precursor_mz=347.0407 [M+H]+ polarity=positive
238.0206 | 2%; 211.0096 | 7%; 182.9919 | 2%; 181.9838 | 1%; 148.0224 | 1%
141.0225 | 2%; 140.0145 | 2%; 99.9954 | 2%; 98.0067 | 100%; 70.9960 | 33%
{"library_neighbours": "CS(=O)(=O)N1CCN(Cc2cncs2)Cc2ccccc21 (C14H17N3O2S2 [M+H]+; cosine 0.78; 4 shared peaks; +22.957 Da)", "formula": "C12H15ClN4O2S2", "fragments": "98.0067 C4H4NS+", "smiles": "CCNc1ncc(S(=O)(=O)N(C)Cc2cscn2)cc1Cl", "instrument": "Bruker timsTOF Pro 2", "collision_energy": "60 eV", "ccs": "176.6"}
